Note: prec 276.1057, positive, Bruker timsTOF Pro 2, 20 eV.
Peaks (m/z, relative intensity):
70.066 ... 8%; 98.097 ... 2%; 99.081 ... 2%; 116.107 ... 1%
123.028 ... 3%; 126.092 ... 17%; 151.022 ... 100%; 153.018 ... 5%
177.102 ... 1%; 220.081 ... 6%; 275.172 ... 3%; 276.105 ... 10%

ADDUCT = [M+H-H2O]+
FORMULA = C15H19NO3S
SMILES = c1cc(C2CC2C(=O)N(CC(C)C(=O)O)C2CC2)cs1
